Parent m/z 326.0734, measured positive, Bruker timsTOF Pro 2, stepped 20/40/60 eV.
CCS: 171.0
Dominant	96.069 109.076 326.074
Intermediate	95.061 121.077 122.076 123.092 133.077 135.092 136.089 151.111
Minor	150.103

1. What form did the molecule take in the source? [M+H]+
2. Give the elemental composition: C14H16ClN3O2S
3. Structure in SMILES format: Cc1cn2c(n1)CCC(NS(=O)(=O)c1ccccc1Cl)C2
